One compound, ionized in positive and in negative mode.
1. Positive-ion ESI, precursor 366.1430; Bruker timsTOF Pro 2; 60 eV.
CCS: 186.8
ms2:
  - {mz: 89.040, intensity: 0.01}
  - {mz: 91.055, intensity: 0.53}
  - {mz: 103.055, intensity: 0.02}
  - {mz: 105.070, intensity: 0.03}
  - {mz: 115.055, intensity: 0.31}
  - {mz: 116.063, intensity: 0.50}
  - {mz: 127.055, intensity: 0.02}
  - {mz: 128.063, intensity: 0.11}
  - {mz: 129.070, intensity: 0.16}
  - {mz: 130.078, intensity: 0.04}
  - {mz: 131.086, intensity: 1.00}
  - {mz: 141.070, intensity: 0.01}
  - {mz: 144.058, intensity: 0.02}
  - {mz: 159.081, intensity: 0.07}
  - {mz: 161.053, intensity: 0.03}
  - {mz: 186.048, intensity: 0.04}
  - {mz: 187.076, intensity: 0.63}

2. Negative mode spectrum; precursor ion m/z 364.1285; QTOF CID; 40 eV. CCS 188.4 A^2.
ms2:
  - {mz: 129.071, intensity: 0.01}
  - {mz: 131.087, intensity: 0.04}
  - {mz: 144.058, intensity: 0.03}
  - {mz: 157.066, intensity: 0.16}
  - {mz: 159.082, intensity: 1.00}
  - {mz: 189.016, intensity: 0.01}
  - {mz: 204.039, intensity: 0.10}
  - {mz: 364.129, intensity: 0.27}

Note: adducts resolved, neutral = 365.1357 from 366.1430 as [M+H]+; 365.1358 from 364.1285 as [M-H]-.
Question: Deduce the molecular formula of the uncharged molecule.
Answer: C18H18F3N3O2
Question: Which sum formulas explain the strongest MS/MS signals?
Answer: from the [M+H]+ precursor, 187.076 C12H11O2+, 129.070 C10H9+
Question: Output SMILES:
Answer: Cc1c(C(F)(F)F)nn(C)c1NC(=O)c1oc2c(C)ccc(C)c2c1C
